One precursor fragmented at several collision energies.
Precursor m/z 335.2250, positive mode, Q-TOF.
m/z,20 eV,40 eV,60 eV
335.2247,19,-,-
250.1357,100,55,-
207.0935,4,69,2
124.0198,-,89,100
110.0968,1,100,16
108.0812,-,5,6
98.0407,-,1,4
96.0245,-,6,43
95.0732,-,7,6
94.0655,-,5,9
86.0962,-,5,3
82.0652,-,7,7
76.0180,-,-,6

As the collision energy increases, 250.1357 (C13H17FN3O+) gives way to 124.0198 (C6H3FNO+) as the dominant ion.
Adduct	[M+H]+
Formula	C18H27FN4O
Name	3-fluoro-N-({1'-methyl-[1,4'-bipiperidin]-4'-yl}methyl)pyridine-4-carboxamide
Smiles	CN1CCC(CNC(=O)c2ccncc2F)(N2CCCCC2)CC1
